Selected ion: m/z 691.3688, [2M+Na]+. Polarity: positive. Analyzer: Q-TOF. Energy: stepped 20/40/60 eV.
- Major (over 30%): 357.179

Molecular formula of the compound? C18H26N2O4
